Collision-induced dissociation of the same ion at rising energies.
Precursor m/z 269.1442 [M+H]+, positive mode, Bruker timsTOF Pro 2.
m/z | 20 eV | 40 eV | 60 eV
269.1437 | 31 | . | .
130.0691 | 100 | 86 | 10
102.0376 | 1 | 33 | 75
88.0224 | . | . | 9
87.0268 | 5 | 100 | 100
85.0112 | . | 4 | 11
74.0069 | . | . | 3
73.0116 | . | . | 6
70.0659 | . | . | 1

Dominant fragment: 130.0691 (C6H12NS+) at low energy, 87.0268 (C4H7S+) at high energy.
Anyone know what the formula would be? C12H20N4OS
Putative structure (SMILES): C1CCN(CC(=O)Nc2cc(C)nn2C)CCS1
Common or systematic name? N-(1,3-dimethyl-1H-pyrazol-5-yl)-2-(1,4-thiazepan-4-yl)acetamide
